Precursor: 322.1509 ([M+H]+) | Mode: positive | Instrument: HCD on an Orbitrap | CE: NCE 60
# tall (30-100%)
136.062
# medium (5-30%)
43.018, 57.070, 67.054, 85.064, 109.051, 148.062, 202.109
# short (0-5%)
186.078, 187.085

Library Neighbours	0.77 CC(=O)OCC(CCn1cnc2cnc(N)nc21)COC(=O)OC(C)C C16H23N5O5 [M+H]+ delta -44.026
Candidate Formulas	C14H19N5O4 (-0.3 ppm), C9H19F4N5O3 (+3.8 ppm), C11H20FN5O5 (-3.8 ppm), C7H16F5N9 (-3.9 ppm); 15 CHNOPSFCl formulas within 5 ppm
Formula	C14H19N5O4
Fragments	202.109 C10H12N5+, 186.078 C9H8N5+, 148.062 C6H6N5+, 136.062 C5H6N5+, 85.064 C5H9O+, 67.054 C5H7+, 57.070 C4H9+, 43.018 C2H3O+
Class	Imidazopyrimidines / Purines and purine derivatives
Name	famciclovir
Smiles	CC(=O)OCC(CCn1cnc2cnc(N)nc21)COC(C)=O
